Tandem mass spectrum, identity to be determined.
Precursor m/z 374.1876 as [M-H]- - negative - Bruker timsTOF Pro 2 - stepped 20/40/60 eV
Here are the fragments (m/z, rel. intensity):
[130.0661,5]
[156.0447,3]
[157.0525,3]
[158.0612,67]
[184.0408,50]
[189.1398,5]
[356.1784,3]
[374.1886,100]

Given [M-H]-, one obtains M = 374.1876 + 1.0073 = 375.1949 Da.
59 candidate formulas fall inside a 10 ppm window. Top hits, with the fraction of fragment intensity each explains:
C23H25N3O2 +0.5 ppm, 100%
C20H26FN3O3 -2.5 ppm, 100%
C21H30NO3P -3.9 ppm, 100%
Coverage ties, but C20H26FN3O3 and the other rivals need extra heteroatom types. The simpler C23H25N3O2 is right (+0.5 ppm; RDBE 13).
Can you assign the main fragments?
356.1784 C23H22N3O-, loss of water (H2O)
189.1398 C12H17N2-, loss of C11H7NO2
184.0408 C11H6NO2-, loss of C12H18N2
158.0612 C10H8NO-, loss of C13H16N2O
130.0661 C9H8N-, loss of C14H16N2O2
Assign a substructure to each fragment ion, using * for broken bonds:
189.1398 *Nc1cccc(N2CCCCCC2)c1
184.0408 *C(=O)Cc1cc2ccccc2[nH]c1=O
158.0612 *Cc1cc2ccccc2[nH]c1=O
Match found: C23H25N3O2 / c1(N2CCCCCC2)cccc(NC(=O)Cc2cc3ccccc3[nH]c2=O)c1
